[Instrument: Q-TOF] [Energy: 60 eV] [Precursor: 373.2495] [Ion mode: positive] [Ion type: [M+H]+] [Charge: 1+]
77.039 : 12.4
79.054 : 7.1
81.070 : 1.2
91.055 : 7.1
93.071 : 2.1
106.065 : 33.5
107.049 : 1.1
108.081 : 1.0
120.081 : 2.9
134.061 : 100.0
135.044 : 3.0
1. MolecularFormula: C22H32N2O3
2. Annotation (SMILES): CCOC1CC2(CCN(C(=O)c3ccc(NC(=O)CC(C)C)c(C)c3)C2)C1
